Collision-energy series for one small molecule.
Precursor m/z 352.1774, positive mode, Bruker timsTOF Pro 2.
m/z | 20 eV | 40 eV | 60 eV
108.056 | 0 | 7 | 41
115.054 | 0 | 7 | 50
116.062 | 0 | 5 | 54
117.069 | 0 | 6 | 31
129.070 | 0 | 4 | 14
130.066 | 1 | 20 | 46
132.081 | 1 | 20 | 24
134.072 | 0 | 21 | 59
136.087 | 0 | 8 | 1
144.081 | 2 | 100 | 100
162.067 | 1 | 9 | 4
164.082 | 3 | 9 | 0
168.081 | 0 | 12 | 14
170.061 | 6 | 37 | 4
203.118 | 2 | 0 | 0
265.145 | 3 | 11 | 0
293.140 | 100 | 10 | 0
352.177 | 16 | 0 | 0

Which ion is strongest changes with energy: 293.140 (C17H17N4O+) at the low end, 144.081 (C10H10N+) at the high end.
ADDUCT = [M+H]+
FORMULA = C19H21N5O2
SMILES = CNC(=O)C1Cc2ccccc2CN1Cc1cc(-c2cnn(C)c2)no1
